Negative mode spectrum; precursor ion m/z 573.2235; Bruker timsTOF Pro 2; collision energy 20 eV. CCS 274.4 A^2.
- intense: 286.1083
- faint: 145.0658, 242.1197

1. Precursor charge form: [2M-H]-
2. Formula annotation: C16H17NO4
3. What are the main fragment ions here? 286.1083 C16H16NO4-
4. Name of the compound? 1-(3,7-dimethyl-1-benzofuran-2-carbonyl)pyrrolidine-3-carboxylic acid
5. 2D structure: Cc1c(C(=O)N2CCC(C(=O)O)C2)oc2c(C)cccc12
